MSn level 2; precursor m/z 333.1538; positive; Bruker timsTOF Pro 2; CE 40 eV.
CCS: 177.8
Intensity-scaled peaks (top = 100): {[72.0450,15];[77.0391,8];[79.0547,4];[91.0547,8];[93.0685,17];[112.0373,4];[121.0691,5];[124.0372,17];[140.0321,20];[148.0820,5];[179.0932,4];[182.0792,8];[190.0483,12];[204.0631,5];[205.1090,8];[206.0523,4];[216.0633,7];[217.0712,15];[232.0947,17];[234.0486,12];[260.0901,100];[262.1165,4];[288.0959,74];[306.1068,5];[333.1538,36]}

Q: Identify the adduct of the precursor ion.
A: [M+H]+
Q: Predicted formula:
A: C14H19F3N4O2
Q: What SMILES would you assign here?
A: CN(C)C(=O)c1ccc(N2CC(C(F)(F)F)OC(C)(C)C2)nn1
